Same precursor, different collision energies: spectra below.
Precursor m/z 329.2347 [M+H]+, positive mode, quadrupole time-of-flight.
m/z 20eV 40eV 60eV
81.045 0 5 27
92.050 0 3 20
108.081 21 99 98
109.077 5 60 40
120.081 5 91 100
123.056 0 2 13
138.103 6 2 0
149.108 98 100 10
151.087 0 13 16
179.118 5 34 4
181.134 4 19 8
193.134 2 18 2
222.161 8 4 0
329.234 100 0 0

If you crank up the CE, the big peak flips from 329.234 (C19H29N4O+) to 120.081 (C8H10N+).
{"fragments": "193.134 C11H17N2O+, 181.134 C10H17N2O+, 179.118 C10H15N2O+, 151.087 C8H11N2O+, 149.108 C9H13N2+, 123.056 C6H7N2O+, 120.081 C8H10N+, 109.077 C6H9N2+", "formula": "C19H28N4O", "smiles": "CCn1nccc1C1OCCCC1CNCCc1ccc(C)cn1", "name": "{[(2R,3S)-2-(1-ethyl-1H-pyrazol-5-yl)oxan-3-yl]methyl}[2-(5-methylpyridin-2-yl)ethyl]amine"}
